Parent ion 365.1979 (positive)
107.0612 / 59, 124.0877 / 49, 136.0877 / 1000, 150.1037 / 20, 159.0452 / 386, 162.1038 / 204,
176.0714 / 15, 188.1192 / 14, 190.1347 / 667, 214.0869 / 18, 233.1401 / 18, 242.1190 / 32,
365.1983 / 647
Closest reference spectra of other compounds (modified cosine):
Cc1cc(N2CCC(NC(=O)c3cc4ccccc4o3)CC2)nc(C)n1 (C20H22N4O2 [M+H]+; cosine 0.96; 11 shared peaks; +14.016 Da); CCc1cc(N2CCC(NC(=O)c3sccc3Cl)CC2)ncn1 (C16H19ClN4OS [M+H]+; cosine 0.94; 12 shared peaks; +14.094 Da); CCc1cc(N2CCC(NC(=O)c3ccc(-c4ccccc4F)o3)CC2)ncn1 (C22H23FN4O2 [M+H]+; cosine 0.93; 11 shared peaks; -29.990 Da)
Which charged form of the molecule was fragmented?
[M+H]+
Elemental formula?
C21H24N4O2
Identify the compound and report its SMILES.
Cc1ccc2oc(C(=O)NC3CCN(c4cc(C)nc(C)n4)CC3)cc2c1
MS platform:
Bruker timsTOF Pro 2
CE:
40 eV
Collision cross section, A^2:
201.8
